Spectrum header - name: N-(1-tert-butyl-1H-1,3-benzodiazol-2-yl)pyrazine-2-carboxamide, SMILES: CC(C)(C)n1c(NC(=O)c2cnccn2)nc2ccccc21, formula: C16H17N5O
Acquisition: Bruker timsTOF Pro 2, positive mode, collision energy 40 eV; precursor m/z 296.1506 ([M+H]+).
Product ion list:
[160.051, 100]  [240.089, 21]  [81.045, 17]  [222.078, 15]  [79.030, 14]  [107.025, 5]
[135.056, 3]
Ion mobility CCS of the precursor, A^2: 165.5
